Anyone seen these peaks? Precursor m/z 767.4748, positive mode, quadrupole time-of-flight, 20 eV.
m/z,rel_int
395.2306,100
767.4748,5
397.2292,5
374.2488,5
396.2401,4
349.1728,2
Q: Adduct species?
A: [2M+Na]+
Q: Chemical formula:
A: C22H32N2O3
